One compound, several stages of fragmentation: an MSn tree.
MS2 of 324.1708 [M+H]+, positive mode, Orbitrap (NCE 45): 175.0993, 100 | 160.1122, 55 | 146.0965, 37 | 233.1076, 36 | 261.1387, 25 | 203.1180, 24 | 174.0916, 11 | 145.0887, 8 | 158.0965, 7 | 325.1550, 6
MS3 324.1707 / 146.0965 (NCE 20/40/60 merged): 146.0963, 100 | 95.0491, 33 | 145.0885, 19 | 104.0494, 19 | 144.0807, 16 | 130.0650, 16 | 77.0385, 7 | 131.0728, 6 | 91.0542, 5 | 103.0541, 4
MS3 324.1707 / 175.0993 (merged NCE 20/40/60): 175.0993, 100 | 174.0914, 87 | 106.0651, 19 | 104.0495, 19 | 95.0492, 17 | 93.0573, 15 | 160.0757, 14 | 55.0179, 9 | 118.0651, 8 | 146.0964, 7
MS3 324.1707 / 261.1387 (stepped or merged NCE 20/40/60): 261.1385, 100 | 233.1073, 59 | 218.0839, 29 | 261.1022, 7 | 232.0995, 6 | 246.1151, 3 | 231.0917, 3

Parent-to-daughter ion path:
C19H22N3O2+, minus C9H10N2O2 gives C10H12N+
C19H22N3O2+, minus C8H9N2O gives C11H13NO+
C19H22N3O2+, minus CH5NO2 gives C18H17N2+
FORMULA	C19H21N3O2
SMILES	O=C(N)c1cc(NC2CCCN(c3ccccc3)C2=O)ccc1C
